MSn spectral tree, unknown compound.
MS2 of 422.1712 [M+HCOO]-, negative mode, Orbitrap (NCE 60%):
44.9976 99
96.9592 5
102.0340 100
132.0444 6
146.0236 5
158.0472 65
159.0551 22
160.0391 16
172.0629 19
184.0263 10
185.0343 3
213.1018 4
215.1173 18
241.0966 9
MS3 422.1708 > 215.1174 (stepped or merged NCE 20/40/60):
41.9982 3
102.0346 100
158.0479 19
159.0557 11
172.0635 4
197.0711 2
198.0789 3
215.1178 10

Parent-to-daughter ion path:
C23H24N3O5- -(C10H9NO4)-> C13H15N2O-
Determine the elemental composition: C22H23N3O3
Annotation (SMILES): N(CC(=O)c1ccccc1)C(=O)Cc1nn(CC(C)C)c(=O)c2ccccc12
What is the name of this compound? EiM08-38448
